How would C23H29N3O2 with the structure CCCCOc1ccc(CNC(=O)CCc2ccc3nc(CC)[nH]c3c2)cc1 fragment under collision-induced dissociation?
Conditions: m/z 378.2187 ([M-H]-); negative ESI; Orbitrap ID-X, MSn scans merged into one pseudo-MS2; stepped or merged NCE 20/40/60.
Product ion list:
strong (>30%): 120.045 [C7H6NO-] 156.069 [C10H8N2-] 158.085 [C10H10N2-] 171.092 [C11H11N2-] 214.098 [C12H12N3O-] 378.218 [C23H28N3O2-]
medium (5-30%): 93.035 [C6H5O-] 118.030 [C7H4NO-] 143.061 [C9H7N2-] 216.114 [C12H14N3O-]
weak (<5%): 41.998 [CNO-] 117.046 [C7H5N2-] 215.106 [C12H13N3O-]
